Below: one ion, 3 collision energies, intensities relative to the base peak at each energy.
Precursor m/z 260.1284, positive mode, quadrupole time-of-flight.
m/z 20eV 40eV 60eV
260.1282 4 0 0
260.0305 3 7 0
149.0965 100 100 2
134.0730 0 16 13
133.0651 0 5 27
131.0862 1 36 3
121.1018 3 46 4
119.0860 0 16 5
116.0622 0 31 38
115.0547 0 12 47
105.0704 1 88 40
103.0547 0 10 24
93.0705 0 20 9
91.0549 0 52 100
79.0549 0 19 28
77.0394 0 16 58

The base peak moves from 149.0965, C10H13O+, at the lowest energy to 91.0549, C7H7+, at the highest.
Q: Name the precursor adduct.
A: [M+H]+
Q: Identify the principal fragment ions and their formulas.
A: 149.0965 C10H13O+; 134.0730 C9H10O+; 133.0651 C9H9O+; 131.0862 C10H11+; 121.1018 C9H13+; 119.0860 C9H11+; 116.0622 C9H8+; 115.0547 C9H7+
Q: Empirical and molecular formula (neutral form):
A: C15H17NO3
Q: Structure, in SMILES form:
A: Cc1cc(CCNC(=O)c2ccco2)cc(C)c1O
Q: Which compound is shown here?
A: N-[2-(4-hydroxy-3,5-dimethylphenyl)ethyl]furan-2-carboxamide
